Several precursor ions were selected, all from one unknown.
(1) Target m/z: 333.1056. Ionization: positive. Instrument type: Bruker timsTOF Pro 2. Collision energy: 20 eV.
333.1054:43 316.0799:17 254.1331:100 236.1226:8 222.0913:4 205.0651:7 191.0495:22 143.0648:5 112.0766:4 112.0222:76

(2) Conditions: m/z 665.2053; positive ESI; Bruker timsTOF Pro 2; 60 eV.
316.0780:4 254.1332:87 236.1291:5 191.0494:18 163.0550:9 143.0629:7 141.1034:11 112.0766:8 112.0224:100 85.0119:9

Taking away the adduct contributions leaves 332.0983 from 333.1056 as [M+H]+; 332.0990 from 665.2053 as [2M+H]+.
{"formula": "C12H20N4O3S2", "fragments": "from the [M+H]+ precursor, 316.0799 C12H18N3O3S2+; 254.1331 C12H20N3OS+; 236.1226 C12H18N3S+; 191.0495 C6H11N2O3S+; 112.0222 C5H6NS+", "smiles": "C(c1scnc1C)N(C)C(=O)C1CCN(S(N)(=O)=O)CC1"}
